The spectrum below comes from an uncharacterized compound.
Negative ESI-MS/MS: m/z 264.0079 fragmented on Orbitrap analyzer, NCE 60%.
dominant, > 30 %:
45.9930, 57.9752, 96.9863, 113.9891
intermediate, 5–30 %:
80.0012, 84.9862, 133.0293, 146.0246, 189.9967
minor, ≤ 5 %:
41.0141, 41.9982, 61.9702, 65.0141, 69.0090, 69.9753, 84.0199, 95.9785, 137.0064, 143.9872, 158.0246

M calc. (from [M-H]-): 264.0079 + 1.0073 = 265.0152 Da
5 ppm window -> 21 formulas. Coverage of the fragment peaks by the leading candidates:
C7H11ClF3NO2S +0.2 ppm, 81%
C10H7N3O4S -2.1 ppm, 100%
C5H7F4N3O3S +2.8 ppm, 93%
C10H7N3O4S explains the most fragment signal, so it is taken as the formula (-2.1 ppm, 9 rings plus double bonds).
Fragment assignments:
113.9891 C3H2N2OS-, loss of C7H4NO3
96.9863 C3HN2S-, loss of C7H5NO4
95.9785 C3N2S-, loss of C7H6NO4
84.9862 C2HN2S-, loss of C8H5NO4
45.9930 NO2-, loss of C10H6N2O2S
Substructure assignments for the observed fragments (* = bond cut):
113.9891 *c1ncc([N+](*)=O)s1
96.9863 *Nc1ncc(*)s1
95.9785 *Nc1ncc(*)s1
Molecule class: Benzoic acids and derivatives
Name: Tizoxanide; Formula: C10H7N3O4S; SMILES: O=C(Nc1ncc([N+](=O)[O-])s1)c1ccccc1O
